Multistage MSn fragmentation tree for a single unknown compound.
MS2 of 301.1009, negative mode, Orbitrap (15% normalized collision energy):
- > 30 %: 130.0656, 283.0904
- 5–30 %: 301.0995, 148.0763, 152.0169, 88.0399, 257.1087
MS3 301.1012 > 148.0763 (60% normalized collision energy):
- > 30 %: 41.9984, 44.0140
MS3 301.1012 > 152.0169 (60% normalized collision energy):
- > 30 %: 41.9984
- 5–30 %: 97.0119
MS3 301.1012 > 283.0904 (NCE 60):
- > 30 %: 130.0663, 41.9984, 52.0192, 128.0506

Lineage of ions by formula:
C16H17N2O2S- -(C7H7NOS)-> C9H10NO-
C16H17N2O2S- -(C9H11NO)-> C7H6NOS-
C16H17N2O2S- -(H2O)-> C16H15N2OS-
1. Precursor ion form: [M-H]-
2. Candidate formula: C16H18N2O2S
3. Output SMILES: Cc1ccc(CNC(=O)NC2c3ccccc3CC2O)s1
